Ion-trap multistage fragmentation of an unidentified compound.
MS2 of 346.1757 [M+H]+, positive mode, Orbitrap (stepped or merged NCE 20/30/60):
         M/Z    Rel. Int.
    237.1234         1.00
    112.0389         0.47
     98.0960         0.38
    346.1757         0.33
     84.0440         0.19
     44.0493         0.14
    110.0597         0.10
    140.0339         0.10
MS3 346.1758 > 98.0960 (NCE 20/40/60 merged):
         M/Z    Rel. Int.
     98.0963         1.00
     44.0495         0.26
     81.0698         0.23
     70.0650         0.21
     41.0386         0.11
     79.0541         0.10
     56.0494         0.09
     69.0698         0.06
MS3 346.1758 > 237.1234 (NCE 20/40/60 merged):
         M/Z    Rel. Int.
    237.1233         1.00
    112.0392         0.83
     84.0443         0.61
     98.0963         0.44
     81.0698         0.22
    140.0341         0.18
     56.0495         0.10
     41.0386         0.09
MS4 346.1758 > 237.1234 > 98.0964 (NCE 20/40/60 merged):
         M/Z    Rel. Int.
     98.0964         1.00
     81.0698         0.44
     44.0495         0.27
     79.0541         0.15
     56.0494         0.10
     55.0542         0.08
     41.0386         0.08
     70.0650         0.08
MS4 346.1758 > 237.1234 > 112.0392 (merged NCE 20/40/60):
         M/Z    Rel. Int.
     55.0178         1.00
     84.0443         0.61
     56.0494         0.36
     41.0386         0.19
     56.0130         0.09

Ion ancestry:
C18H24N3O4+ -(C12H12N2O4)-> C6H12N+
C18H24N3O4+ -(C6H7NO)-> C12H17N2O3+ -(C6H5NO3)-> C6H12N+
C18H24N3O4+ -(C6H7NO)-> C12H17N2O3+ -(C7H11NO)-> C5H6NO2+
Formula	C18H23N3O4
Smiles	Cc1cc(OCC2CCCN(C(=O)CN3C(=O)CCC3=O)C2)ccn1
